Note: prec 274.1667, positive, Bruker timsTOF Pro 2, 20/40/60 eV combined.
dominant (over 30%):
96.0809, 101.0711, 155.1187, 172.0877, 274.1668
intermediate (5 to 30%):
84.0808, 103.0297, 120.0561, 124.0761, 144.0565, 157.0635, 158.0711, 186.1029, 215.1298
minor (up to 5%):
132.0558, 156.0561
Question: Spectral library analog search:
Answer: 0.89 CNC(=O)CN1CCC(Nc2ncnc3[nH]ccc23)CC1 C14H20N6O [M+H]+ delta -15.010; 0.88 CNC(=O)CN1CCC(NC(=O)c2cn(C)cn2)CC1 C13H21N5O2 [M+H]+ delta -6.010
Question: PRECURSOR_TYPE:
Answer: [M+H]+
Question: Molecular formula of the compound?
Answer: C14H19N5O
Question: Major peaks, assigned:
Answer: 172.0877 C10H10N3+; 155.1187 C8H15N2O+; 96.0809 C6H10N+
Question: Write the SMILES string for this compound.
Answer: CNC(=O)CN1CCC(Nc2ccc(C#N)cn2)CC1
